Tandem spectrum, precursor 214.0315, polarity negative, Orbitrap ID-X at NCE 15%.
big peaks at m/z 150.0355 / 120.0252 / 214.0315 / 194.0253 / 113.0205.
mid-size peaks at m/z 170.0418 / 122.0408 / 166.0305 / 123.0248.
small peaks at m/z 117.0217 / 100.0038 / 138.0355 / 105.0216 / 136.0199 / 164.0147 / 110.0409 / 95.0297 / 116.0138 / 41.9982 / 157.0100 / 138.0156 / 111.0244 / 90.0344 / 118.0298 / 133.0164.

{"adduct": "[M-H]-", "neutral_mass": "215.0394", "formula": "C9H7F2NO3", "fragments": "194.0253 C9H5FNO3-, 170.0418 C8H6F2NO-, 150.0355 C8H5FNO-, 120.0252 C7H3FN-, 113.0205 C6H3F2-", "neutral_losses": "FH (hydrogen fluoride) to 194.0253; CO2 (carbon dioxide) to 170.0418", "smiles": "O=C(O)CNC(=O)c1ccc(F)cc1F"}
